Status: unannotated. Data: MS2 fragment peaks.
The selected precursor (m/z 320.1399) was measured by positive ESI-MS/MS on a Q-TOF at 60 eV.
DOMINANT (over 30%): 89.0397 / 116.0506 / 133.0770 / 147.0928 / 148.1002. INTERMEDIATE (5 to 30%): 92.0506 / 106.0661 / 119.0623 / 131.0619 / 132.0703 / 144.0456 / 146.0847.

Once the [M+H]+ adduct is accounted for, M = 320.1399 - 1.0073 = 319.1326 Da.
Formula: C19H17N3O2, +1.7 ppm, RDBE 13 (one of 43 candidates at 10 ppm).
Major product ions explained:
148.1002 C9H12N2+, loss of C10H6NO2
147.0928 C9H11N2+, loss of C10H7NO2
133.0770 C8H9N2+, loss of C11H9NO2
116.0506 C8H6N+, loss of C11H12N2O2
89.0397 C7H5+, loss of C12H13N3O2
Interpreted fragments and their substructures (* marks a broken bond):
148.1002 *N1CCN(C)c2ccccc21
147.0928 *N1CCN(C)c2ccccc21
133.0770 *N1CCN(*)c2ccccc21
116.0506 *CN(C)c1ccccc1*
ID: CN1CCN(C(=O)c2coc(-c3ccccc3)n2)c2ccccc21  FORMULA: C19H17N3O2
